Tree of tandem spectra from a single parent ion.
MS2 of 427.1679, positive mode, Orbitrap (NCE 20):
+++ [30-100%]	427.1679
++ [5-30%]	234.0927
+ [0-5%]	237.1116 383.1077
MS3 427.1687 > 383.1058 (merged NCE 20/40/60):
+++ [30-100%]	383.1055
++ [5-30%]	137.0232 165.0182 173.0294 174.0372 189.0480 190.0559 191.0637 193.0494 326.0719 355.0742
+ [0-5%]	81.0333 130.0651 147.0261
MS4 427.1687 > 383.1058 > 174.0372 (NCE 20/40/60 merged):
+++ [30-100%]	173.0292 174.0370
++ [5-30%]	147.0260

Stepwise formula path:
C23H27N2O4S+ -(C3H8)-> C20H19N2O4S+ -(C10H11NO4)-> C10H8NS+
Question: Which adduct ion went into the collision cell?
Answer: [M+H]+
Question: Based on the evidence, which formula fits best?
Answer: C23H26N2O4S
Question: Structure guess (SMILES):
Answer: CCOc1cc(C(=O)NCc2cncc(-c3ccsc3)c2)cc(OCC)c1OCC
